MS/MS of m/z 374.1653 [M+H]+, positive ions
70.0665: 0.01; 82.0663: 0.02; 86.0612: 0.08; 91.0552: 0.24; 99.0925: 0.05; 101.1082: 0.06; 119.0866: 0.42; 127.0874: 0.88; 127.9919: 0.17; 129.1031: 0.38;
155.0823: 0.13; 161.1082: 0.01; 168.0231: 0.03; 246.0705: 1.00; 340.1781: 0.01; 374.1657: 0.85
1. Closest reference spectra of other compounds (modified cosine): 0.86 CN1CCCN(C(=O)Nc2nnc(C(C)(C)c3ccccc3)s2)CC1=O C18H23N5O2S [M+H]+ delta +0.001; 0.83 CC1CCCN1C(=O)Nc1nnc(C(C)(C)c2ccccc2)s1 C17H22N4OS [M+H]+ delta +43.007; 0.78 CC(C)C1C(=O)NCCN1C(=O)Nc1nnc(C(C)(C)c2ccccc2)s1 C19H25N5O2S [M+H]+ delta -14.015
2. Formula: C18H23N5O2S
3. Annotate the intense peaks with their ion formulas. 246.0705 C12H12N3OS+; 129.1031 C6H13N2O+; 127.9919 C3H2N3OS+; 127.0874 C6H11N2O+; 119.0866 C9H11+
4. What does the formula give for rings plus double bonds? 10
5. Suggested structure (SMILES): CC1C(=O)N(C)CCN1C(=O)Nc1nnc(C(C)(C)c2ccccc2)s1
6. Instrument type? Bruker timsTOF Pro 2
7. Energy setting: stepped 20/40/60 eV
8. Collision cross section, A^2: 196.4
